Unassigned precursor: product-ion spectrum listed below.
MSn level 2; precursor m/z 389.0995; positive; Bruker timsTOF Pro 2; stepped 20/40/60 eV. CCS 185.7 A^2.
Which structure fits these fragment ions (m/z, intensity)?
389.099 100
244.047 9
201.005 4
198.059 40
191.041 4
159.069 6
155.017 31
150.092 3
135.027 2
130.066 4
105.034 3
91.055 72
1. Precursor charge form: [M+H]+
2. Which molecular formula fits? C19H20N2O3S2
3. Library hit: N,N-dimethyl-3-({[(5-phenyl-1,2-oxazol-3-yl)methyl]sulfanyl}methyl)benzene-1-sulfonamide
4. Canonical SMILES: CN(C)S(=O)(=O)c1cccc(CSCc2cc(-c3ccccc3)on2)c1
